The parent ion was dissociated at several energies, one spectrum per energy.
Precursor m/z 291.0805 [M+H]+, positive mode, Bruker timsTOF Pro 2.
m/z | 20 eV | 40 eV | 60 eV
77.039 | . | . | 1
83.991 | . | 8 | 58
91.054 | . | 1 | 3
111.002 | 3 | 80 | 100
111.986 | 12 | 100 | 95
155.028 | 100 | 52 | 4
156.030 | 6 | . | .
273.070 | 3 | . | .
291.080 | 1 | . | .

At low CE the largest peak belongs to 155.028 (C6H7N2OS+); by high CE, 111.002 (C4H3N2S+) is largest.
Q: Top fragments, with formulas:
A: 155.028 C6H7N2OS+, 111.986 C4H2NOS+, 111.002 C4H3N2S+, 83.991 C3H2NS+
Q: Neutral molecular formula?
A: C14H14N2O3S
Q: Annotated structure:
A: O=C(c1cscn1)N1CCOc2ccccc2C1CO
